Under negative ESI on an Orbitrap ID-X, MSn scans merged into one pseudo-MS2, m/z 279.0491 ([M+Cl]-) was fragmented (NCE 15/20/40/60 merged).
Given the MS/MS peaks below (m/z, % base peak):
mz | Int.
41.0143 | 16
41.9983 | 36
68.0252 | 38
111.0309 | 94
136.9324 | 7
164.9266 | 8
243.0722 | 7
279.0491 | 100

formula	C8H12N4O5
name	ribavirin
smiles	NC(=O)c1ncn(C2OC(CO)C(O)C2O)n1
main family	Trichocomaceae
